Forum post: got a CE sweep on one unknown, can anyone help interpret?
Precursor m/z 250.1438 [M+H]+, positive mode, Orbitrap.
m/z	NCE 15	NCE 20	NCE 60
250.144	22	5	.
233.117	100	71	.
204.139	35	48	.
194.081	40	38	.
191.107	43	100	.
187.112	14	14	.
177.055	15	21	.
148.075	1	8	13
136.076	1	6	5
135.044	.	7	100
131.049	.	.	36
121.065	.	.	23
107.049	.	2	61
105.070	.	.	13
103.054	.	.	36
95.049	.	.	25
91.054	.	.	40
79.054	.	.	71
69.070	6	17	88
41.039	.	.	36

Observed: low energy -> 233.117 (C14H17O3+) base peak; high energy -> 135.044 (C8H7O2+) base peak.
{"fragments": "233.117 C14H17O3+; 204.139 C13H18NO+; 194.081 C10H12NO3+; 191.107 C12H15O2+; 187.112 C13H15O+; 177.055 C10H9O3+; 148.075 C9H10NO+; 135.044 C8H7O2+", "formula": "C14H19NO3", "class": "Organic acids and derivatives > Carboxylic acids and derivatives > Amino acids, peptides, and analogues", "smiles": "CC(C)=CCc1cc(CC(N)C(=O)O)ccc1O", "name": "3-dimethylallyl-l-tyrosine"}
